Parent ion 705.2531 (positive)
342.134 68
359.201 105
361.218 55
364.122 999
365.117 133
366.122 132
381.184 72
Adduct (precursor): [2M+Na]+
Elemental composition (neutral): C17H19N5OS
MS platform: Bruker timsTOF Pro 2
Energy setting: 20/40 eV combined
Collision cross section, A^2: 252.9
